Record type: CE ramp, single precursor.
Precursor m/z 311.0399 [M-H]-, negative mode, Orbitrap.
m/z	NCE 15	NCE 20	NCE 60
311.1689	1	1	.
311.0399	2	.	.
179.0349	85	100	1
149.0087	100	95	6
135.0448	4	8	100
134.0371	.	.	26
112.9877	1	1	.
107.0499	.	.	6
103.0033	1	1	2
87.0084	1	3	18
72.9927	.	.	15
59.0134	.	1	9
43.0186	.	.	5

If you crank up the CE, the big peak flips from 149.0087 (C4H5O6-) to 135.0448 (C8H7O2-).
{"formula": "C13H12O9", "np_class": "Shikimates and Phenylpropanoids; Phenylpropanoids (C6-C3)", "smiles": "O=C(C=Cc1ccc(O)c(O)c1)OC(C(=O)O)C(O)C(=O)O", "name": "caftaric acid"}
